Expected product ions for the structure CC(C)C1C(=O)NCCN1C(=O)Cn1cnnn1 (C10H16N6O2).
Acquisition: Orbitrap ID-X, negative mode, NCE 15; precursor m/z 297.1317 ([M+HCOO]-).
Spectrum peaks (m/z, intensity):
[44.998,19];[141.103,5];[169.098,5];[196.108,8];[223.119,20];[251.126,100]
